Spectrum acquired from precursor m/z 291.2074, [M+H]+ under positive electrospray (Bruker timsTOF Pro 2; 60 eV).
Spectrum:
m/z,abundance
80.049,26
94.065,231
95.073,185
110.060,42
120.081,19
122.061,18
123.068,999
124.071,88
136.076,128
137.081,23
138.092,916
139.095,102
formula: C17H26N2O2
smiles: CCc1nc(C)ccc1OCC(=O)NC1CCCCC1C
